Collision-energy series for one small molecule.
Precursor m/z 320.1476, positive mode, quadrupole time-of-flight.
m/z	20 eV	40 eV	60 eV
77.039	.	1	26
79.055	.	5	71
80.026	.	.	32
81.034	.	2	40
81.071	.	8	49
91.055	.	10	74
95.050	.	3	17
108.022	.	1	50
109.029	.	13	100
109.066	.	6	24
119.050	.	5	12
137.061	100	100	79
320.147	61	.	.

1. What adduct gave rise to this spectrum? [M+H]+
2. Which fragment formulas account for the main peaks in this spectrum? 95.050 C6H7O+; 81.071 C6H9+; 81.034 C5H5O+
3. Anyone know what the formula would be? C15H20F3NO3
4. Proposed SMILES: C1CN(C(=O)c2ccoc2CCC)CCC1(OC)C(F)(F)F
